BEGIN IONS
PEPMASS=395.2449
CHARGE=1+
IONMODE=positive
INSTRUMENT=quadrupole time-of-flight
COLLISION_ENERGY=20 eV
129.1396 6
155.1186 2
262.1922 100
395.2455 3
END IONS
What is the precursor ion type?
[M+H]+
Formulas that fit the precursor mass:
C10H29F3N10O3 (0.0 ppm), C23H30N4O2 (+1.9 ppm), C13H31FN10OS (-2.7 ppm), C15H35ClN8S (-4.5 ppm), C11H27F5N10 (+9.1 ppm); 45 CHNOPSFCl formulas within 10 ppm
What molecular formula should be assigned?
C23H30N4O2
Q: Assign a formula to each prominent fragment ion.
262.1922 C15H24N3O+, 129.1396 C7H17N2+
Structure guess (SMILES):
CN(CC1CCCN(C(=O)c2[nH]ccc2C2CC2)C1)C(=O)c1[nH]ccc1C1CC1
